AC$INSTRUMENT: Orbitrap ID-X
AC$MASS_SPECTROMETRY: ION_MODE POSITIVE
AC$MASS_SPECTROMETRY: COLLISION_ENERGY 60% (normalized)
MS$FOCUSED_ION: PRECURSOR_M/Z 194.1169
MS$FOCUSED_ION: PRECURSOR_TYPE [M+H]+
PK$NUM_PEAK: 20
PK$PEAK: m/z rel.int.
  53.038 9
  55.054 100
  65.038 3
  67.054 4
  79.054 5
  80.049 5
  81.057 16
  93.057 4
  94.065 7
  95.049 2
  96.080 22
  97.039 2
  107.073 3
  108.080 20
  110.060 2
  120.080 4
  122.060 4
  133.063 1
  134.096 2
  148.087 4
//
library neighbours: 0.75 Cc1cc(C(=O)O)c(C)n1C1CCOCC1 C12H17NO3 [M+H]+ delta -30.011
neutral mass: 193.1103
formula: C11H15NO2
fragments: 108.080 C7H10N+, 96.080 C6H10N+, 55.054 C4H7+
smiles: Cc1cc(C(=O)O)c(C)n1CC1CC1
